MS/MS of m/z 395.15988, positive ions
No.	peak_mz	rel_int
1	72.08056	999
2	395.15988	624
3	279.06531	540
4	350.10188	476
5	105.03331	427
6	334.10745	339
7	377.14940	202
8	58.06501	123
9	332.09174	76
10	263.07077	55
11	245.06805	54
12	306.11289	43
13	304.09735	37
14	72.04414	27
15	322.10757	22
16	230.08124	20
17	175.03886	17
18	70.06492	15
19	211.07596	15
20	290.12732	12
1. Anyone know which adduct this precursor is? [M+H]+
2. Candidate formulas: C22H22N2O5 (-0.7 ppm), C10H22F4N8O2S (+0.9 ppm), C25H27ClS (+1.0 ppm), C15H27F5N2S2 (-2.5 ppm), C18H29F2O3PS (-4.3 ppm); 66 CHNOPSFCl formulas within 5 ppm
3. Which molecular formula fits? C22H22N2O5
4. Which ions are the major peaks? 377.14940 C22H21N2O4+, 350.10188 C20H16NO5+, 334.10745 C20H16NO4+, 332.09174 C20H14NO4+, 279.06531 C17H11O4+, 105.03331 C7H5O+, 72.08056 C4H10N+, 58.06501 C3H8N+
5. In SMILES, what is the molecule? C(CN1C(=O)C(=O)C(=C(O)c2ccccc2)C1c1ccc2c(c1)OCO2)N(C)C
6. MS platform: Orbitrap ID-X
7. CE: NCE 30
